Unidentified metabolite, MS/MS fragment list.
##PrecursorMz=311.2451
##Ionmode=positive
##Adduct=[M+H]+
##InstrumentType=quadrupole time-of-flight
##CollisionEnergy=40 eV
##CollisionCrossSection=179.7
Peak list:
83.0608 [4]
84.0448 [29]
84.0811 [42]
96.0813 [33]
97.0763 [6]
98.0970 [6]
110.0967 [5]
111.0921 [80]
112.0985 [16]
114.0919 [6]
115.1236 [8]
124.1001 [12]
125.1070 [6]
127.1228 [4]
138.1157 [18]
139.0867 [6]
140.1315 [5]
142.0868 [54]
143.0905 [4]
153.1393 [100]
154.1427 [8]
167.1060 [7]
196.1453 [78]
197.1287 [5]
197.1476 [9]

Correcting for [M+H]+, the parent compound comes out at 311.2451 - 1.0073 = 310.2378 Da.
There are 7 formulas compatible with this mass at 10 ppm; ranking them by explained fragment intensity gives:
C16H30N4O2 +3.1 ppm, 93%
C21H30N2 -9.9 ppm, 60%
C9H27FN10O +8.0 ppm, 35%
C9H30N10S +0.8 ppm, 22%
m/z 196.1453 -> C10H18N3O+ (from C16H30N4O2); no match within C21H30N2.
best_formula=C16H30N4O2 ppm_error=+3.1 rdbe=4
Fragment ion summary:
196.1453 C10H18N3O+, loss of C6H13NO
153.1393 C9H17N2+, loss of C7H14N2O2
142.0868 C7H12NO2+, loss of C9H19N3
138.1157 C8H14N2+, loss of C8H17N2O2
124.1001 C7H12N2+, loss of C9H19N2O2
111.0921 C6H11N2+, loss of C10H20N2O2
96.0813 C6H10N+, loss of C10H21N3O2
84.0811 C5H10N+, loss of C11H21N3O2
84.0448 C4H6NO+, loss of C12H25N3O
Which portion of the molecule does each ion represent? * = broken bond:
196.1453 *C(=O)N1CC(N2CCN(CC)CC2)C1
153.1393 *CC(C*)N1CCN(CC)CC1
142.0868 *C(=O)N1CC(C)OC(C)C1
124.1001 *C(*)N1CCN(CC)CC1
The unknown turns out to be (2R,6S)-4-[3-(4-ethylpiperazin-1-yl)azetidine-1-carbonyl]-2,6-dimethylmorpholine; its formula is C16H30N4O2 and its SMILES is CCN1CCN(C2CN(C(=O)N3CC(C)OC(C)C3)C2)CC1.
The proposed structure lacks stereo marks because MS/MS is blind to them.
